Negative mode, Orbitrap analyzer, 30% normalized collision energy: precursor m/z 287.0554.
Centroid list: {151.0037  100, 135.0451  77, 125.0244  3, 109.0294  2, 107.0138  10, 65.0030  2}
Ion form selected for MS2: [M-H]-
Possible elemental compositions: C10H12F4O5 (+2.0 ppm), C10H21ClO3S2 (+2.1 ppm), C15H12O6 (-2.5 ppm), C7H14ClFN4O5 (-3.5 ppm), C13H12ClF3N2 (-5.0 ppm); 25 CHNOPSFCl formulas within 5 ppm
Elemental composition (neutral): C15H12O6
Annotate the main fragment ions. 151.0037 C7H3O4-, 135.0451 C8H7O2-, 125.0244 C6H5O3-, 107.0138 C6H3O2-
Compound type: Flavonoids / Flavans
Natural-product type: Shikimates and Phenylpropanoids / Flavonoids / Flavanones
What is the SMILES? Oc1cc(O)cc2c1C(=O)CC(c1ccc(O)c(O)c1)O2
Name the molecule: Eriodictyol
Organisms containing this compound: Vicia faba, Arachis hypogaea and others
